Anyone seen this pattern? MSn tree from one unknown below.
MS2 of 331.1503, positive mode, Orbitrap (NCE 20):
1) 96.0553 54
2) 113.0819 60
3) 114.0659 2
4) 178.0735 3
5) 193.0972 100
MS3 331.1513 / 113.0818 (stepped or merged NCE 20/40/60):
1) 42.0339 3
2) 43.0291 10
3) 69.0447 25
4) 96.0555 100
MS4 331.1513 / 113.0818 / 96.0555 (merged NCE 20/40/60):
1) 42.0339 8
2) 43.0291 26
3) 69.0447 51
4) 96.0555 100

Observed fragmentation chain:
C15H19N6O3+, minus C11H10N2O3 gives C4H9N4+, minus H3N gives C4H6N3+
Which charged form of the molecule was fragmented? [M+H]+
Give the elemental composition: C15H18N6O3
What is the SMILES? COc1cc2c(cc1NC(=O)NCc1cnn(C)n1)NC(=O)CC2
